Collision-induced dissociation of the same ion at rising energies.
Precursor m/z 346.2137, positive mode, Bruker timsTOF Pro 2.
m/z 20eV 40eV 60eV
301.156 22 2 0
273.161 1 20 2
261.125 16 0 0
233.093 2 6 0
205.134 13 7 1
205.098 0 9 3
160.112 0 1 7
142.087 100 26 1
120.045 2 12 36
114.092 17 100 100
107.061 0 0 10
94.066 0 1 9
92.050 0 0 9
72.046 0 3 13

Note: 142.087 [C7H12NO2+] is the top peak at low CE, replaced by 114.092 [C6H12NO+] once the energy is high.
Adduct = [M+H]+
Fragments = 301.156 C17H21N2O3+, 273.161 C16H21N2O2+, 261.125 C14H17N2O3+, 205.134 C12H17N2O+, 142.087 C7H12NO2+, 120.045 C7H6NO+, 114.092 C6H12NO+, 107.061 C6H7N2+
Formula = C19H27N3O3
Smiles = CCNC(=O)CCCC(=O)Nc1ccc(C(=O)NC2CCCC2)cc1
